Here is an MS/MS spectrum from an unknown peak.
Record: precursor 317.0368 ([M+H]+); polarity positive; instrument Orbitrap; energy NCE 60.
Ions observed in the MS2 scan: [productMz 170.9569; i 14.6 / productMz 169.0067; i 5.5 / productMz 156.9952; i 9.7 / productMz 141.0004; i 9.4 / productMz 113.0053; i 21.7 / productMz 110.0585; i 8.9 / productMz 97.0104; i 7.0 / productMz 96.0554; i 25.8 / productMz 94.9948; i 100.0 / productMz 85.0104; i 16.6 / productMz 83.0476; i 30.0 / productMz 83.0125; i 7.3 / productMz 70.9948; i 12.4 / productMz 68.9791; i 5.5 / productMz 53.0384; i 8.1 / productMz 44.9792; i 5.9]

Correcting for [M+H]+, the parent compound comes out at 317.0368 - 1.0073 = 316.0295 Da.
46 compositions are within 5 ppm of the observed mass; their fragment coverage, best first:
C10H12N4O4S2 -1.5 ppm, 100%
C8H6F2N8O2S -2.3 ppm, 92%
C9H10FN6O2PS -3.9 ppm, 92%
C10H10ClFN6OS -4.5 ppm, 89%
Flag: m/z 170.9569 has no C8H6F2N8O2S-derived formula; C10H12N4O4S2 gives C6H3O2S2+.
The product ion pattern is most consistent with C10H12N4O4S2 (mass error -1.5 ppm, RDBE 7).
Annotated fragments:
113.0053 C5H5OS+, loss of C5H8N4O3S
96.0554 C4H6N3+, loss of C6H7NO4S2
94.9948 C5H3S+, loss of C5H10N4O4S
85.0104 C4H5S+, loss of C6H8N4O4S
83.0476 C3H5N3+, loss of C7H8NO4S2
Compound: Cc1cc(S(=O)(=O)NCCc2ncn[nH]2)sc1C(=O)O; Formula: C10H12N4O4S2
